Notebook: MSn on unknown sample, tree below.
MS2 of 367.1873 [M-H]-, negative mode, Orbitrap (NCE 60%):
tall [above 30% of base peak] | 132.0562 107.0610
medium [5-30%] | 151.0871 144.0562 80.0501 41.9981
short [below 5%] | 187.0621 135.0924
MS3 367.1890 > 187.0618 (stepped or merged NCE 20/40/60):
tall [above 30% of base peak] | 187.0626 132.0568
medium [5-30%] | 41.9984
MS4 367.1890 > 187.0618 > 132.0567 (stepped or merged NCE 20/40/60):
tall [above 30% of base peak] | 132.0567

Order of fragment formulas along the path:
C19H23N6O2- -(C10H16N2O)-> C9H7N4O- -(C2HNO)-> C7H6N3-
Formula: C19H24N6O2
Smiles: CCn1nc2c(c1C(=O)NCc1nnc3ccc(C)cn13)CC(C)OC2C
